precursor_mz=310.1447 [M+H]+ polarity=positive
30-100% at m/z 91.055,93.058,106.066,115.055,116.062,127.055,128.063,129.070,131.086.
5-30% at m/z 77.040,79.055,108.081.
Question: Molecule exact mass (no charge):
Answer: 309.1365
Question: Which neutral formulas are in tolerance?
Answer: C12H19N7OS (+0.8 ppm), C19H19NO3 (+3.0 ppm), C13H20N5O2P (+6.3 ppm); 30 CHNOPSFCl formulas within 10 ppm
Question: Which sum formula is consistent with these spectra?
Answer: C19H19NO3
Question: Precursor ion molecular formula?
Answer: C19H20NO3+
Question: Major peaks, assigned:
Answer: 128.063 C10H8+, 116.062 C9H8+, 115.055 C9H7+, 106.066 C7H8N+, 91.055 C7H7+
Question: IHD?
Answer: 11
Question: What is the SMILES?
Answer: O=C(O)Cc1cccc(NC(=O)Cc2cccc(C3CC3)c2)c1
Question: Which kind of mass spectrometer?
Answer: Bruker timsTOF Pro 2
Question: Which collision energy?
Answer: 60 eV
Question: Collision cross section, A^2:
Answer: 177.9
